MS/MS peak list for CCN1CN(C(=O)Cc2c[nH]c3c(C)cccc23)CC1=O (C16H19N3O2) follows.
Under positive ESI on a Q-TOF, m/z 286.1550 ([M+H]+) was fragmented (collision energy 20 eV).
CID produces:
strong (>30%): 144.082 [C10H10N+] 185.108 [C12H13N2+] 201.103 [C12H13N2O+]
medium (5-30%): 115.088 [C5H11N2O+] 158.097 173.108 [C11H13N2+] 184.077 [C12H10NO+] 213.103 [C13H13N2O+] 229.097 [C13H13N2O2+] 241.097 [C14H13N2O2+] 286.156 [C16H20N3O2+]
weak (<5%): 141.067 [C6H9N2O2+]
